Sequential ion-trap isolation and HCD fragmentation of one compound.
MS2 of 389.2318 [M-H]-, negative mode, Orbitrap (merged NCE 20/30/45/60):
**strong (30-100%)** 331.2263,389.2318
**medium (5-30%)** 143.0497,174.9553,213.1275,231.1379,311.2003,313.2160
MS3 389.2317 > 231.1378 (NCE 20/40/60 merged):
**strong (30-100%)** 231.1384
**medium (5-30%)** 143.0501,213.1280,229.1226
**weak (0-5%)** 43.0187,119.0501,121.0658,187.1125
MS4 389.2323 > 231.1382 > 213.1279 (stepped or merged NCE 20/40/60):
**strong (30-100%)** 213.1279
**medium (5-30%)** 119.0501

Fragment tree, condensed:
C23H33O5- -(C8H14O3)-> C15H19O2- -(H2O)-> C15H17O-
Formula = C23H34O5
Smiles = CCCCCC(O)CCC1C(O)CC2Cc3c(cccc3OCC(=O)O)CC21
Name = Treprostinil
